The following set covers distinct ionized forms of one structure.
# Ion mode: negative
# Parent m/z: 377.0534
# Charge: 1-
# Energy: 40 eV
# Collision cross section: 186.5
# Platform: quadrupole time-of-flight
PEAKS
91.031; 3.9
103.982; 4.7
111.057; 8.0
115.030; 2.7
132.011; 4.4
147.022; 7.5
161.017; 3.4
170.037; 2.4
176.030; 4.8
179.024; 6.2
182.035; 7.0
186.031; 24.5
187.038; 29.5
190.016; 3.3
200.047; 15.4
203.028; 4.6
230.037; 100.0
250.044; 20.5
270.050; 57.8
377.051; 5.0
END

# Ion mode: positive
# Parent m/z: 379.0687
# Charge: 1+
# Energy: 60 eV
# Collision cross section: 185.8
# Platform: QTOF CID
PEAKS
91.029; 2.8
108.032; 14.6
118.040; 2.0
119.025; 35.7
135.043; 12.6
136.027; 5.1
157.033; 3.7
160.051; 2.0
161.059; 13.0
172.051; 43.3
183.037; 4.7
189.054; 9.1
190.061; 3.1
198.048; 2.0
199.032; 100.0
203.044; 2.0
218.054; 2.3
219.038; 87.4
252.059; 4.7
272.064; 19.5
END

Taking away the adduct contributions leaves 378.0607 from 377.0534 as [M-H]-; 378.0614 from 379.0687 as [M+H]+.
FORMULA: C13H13F3N4O4S
FRAGMENTS: from the [M+H]+ precursor, 272.064 C11H9F3N3O2+; 190.061 C9H8N3O2+; 172.051 C9H6N3O+; 108.032 C5H4N2O+
SMILES: O(CC(F)(F)F)c1cc(-c2noc(C3CCN(C)S3(=O)=O)n2)ccn1
